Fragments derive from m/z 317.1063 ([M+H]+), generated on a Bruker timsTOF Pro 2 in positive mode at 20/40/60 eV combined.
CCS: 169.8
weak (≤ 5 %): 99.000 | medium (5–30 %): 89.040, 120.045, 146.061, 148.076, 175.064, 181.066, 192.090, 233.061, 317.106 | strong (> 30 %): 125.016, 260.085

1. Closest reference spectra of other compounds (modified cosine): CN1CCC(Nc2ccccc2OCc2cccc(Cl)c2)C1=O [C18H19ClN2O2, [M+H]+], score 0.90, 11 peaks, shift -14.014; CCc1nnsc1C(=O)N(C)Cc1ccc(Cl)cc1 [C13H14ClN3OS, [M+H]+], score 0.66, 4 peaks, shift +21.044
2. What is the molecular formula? C17H17ClN2O2
3. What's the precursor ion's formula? C17H18ClN2O2+
4. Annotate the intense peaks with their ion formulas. 260.085 C15H15ClNO+, 125.016 C7H6Cl+, 120.045 C7H6NO+
5. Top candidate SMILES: c1ccc(OCc2cccc(Cl)c2)c(NC2CCNC2=O)c1
